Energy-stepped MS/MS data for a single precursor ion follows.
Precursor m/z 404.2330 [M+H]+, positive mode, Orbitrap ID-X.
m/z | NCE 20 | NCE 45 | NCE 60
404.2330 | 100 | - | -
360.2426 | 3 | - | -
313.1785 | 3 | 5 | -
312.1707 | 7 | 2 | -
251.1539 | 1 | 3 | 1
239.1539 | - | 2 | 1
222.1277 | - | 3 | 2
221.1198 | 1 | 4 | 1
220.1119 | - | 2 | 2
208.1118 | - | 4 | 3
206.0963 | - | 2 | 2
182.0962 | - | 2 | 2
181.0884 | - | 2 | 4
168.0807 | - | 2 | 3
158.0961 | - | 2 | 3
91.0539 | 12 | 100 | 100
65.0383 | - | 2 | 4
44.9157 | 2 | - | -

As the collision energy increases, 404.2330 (C25H30N3O2+) gives way to 91.0539 (C7H7+) as the dominant ion.
{"fragments": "91.0539 C7H7+", "formula": "C25H29N3O2", "class": "Quinolines and derivatives / Indoloquinolines", "smiles": "CN1CC(CNC(=O)OCc2ccccc2)CC2c3cccc4c3c(cn4C)CC21", "name": "metergoline"}
